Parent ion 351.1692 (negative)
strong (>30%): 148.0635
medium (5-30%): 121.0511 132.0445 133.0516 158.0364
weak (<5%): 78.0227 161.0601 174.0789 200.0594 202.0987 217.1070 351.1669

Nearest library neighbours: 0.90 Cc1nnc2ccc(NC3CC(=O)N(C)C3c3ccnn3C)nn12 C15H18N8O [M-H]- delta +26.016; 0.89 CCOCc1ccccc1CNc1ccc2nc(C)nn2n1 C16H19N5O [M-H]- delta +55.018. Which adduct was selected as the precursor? [M-H]-. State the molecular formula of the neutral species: C17H20N8O. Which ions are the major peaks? 158.0364 C8H4N3O-; 148.0635 C6H6N5-; 133.0516 C6H5N4-; 132.0445 C8H6NO-; 121.0511 C5H5N4-. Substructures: lactam; pyrazole. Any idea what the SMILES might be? Cc1nnc2ccc(NC3CC(=O)N(C4CC4)C3c3ccnn3C)nn12. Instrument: Bruker timsTOF Pro 2. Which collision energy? 40 eV. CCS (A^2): 184.1.
